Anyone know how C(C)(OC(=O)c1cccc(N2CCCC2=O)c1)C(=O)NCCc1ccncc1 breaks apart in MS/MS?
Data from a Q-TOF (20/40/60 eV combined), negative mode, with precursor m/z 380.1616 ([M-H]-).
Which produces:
92.051:6[C6H6N-] 160.072:7 160.076:48[C10H10NO-] 204.067:100[C11H10NO3-] 275.101:4 308.140:6[C18H18N3O2-]
CCS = 192.0
